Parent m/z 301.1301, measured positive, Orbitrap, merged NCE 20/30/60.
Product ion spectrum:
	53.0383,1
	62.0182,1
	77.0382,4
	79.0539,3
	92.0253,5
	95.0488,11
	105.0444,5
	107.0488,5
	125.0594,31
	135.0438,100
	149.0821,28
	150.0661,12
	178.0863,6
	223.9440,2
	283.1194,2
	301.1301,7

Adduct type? [M+H]+
Anyone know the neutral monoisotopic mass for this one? 300.1222
Q: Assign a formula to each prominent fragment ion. 178.0863 C10H12NO2+, 150.0661 C7H8N3O+, 149.0821 C7H9N4+, 135.0438 C8H7O2+, 107.0488 C7H7O+, 95.0488 C6H7O+, 79.0539 C6H7+, 77.0382 C6H5+
Loss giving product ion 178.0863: C5H5N3O
Diagnostic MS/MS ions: 135.0438 = methylenedioxybenzyl or methoxybenzoyl, 77.0382 = phenyl
Neutral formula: C15H16N4O3
Double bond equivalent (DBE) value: 10
Resolved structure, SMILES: COc1cccc(C(=O)NCCNC(=O)c2cnccn2)c1
